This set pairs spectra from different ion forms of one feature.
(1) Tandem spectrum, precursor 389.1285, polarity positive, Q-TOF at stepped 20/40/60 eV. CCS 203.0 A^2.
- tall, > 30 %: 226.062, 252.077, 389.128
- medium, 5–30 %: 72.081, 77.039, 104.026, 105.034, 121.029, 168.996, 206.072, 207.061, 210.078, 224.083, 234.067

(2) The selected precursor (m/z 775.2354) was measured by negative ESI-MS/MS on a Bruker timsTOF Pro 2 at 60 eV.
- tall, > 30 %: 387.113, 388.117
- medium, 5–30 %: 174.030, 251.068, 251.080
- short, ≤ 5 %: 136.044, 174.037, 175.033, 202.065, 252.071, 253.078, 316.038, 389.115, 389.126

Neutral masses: 388.1212 from 389.1285 as [M+H]+; 388.1213 from 775.2354 as [2M-H]-.
Q: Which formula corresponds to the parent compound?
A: C18H20N4O4S
Q: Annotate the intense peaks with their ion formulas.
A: from the [M+H]+ precursor, 252.077 C14H10N3O2+; 234.067 C14H8N3O+; 206.072 C13H8N3+; 168.996 C7H5O3S+; 105.034 C7H5O+
Q: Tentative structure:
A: CCN(CC)S(=O)(=O)c1cccc(C(=O)Nc2ccc3[nH]c(=O)[nH]c3c2)c1
